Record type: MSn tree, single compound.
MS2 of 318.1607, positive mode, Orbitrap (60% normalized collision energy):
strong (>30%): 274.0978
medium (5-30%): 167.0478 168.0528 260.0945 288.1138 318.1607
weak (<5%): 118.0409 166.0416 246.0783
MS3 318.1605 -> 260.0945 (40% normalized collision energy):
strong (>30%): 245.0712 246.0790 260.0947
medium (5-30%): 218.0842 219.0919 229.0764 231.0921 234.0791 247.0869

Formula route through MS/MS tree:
C20H20N3O+ -(C3H8N)-> C17H12N2O+
What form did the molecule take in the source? [M]+
Provide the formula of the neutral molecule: C20H20N3O+
Class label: Phenoxazines
Give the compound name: nile blue(1+)
What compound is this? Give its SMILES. CC[N+](CC)=c1ccc2nc3c(cc(N)c4ccccc43)oc-2c1
